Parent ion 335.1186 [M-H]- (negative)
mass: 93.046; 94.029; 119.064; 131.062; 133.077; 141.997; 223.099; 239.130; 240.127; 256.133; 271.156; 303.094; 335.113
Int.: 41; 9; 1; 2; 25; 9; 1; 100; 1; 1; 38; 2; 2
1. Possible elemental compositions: C15H20N4O3S (+0.8 ppm), C15H18ClFN6 (-2.0 ppm), C13H25N2O4PS (-4.1 ppm), C14H24O7S (+4.8 ppm), C12H21ClF4N2O2 (+9.2 ppm); 65 CHNOPSFCl formulas within 10 ppm
2. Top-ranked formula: C15H20N4O3S
3. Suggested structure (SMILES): C1C(OC)CC(c2nc(C)c(C)[nH]2)N1S(=O)(=O)c1ccccn1
4. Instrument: Bruker timsTOF Pro 2
5. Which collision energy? stepped 20/40/60 eV
6. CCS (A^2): 181.0
